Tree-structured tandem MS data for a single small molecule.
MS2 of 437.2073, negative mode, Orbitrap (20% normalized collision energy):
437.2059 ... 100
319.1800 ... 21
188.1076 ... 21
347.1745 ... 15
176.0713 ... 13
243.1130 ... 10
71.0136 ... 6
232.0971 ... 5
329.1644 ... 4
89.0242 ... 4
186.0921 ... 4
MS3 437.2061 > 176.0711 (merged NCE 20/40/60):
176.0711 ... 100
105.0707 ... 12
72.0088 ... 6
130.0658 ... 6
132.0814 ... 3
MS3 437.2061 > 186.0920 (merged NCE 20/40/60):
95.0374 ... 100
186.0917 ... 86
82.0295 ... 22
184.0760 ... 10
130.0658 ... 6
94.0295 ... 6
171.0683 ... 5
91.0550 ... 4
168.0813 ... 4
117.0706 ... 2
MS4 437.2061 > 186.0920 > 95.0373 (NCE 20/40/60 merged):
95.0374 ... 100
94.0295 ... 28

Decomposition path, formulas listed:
C25H29N2O5- -(C15H19NO3)-> C10H10NO2-
C25H29N2O5- -(C13H17NO4)-> C12H12NO- -(C7H7)-> C5H5NO-
Adduct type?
[M-H]-
Formula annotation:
C25H30N2O5
Compound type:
Carboxylic acids and derivatives / Amino acids, peptides, and analogues
Proposed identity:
quinapril
Tentative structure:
CCOC(=O)C(CCc1ccccc1)NC(C)C(=O)N1Cc2ccccc2CC1C(=O)O
